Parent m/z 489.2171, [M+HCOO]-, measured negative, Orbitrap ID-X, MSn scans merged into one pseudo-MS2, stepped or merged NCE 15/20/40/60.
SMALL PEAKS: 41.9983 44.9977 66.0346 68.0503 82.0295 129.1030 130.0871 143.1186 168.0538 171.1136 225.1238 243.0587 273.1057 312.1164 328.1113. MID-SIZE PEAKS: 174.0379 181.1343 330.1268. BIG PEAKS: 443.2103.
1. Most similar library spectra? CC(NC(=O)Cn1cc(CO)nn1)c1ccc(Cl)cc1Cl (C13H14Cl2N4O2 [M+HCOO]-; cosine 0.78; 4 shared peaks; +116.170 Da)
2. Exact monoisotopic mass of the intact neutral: 444.2195
3. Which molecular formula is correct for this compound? C23H32N4O3S
4. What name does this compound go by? E3 ligase Ligand 1A
5. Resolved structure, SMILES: Cc1ncsc1-c1ccc(C(C)NC(=O)C2CC(O)CN2C(=O)C(N)C(C)(C)C)cc1
